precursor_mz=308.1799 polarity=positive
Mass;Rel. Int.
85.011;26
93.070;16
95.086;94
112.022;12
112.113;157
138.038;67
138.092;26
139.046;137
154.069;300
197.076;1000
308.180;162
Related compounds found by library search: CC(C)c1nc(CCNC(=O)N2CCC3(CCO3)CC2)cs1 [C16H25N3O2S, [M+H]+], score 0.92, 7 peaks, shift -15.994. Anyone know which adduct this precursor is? [M+H]+. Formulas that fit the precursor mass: C13H26FN3O2S (-1.1 ppm), C16H25N3OS (+2.6 ppm), C13H23F6N (-2.8 ppm), C14H30NO2PS (-2.8 ppm), C16H22FN3O2 (+9.8 ppm); 19 CHNOPSFCl formulas within 10 ppm. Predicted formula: C16H25N3OS. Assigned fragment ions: 197.076 C9H13N2OS+, 154.069 C8H12NS+, 139.046 C7H9NS+, 138.038 C7H8NS+, 112.113 C7H14N+, 95.086 C7H11+. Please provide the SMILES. CC(C)c1nc(CCNC(=O)N2CC3CCCC3C2)cs1. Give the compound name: N-{2-[2-(propan-2-yl)-1,3-thiazol-4-yl]ethyl}-octahydrocyclopenta[c]pyrrole-2-carboxamide. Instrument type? Bruker timsTOF Pro 2. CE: 20/40/60 eV combined.
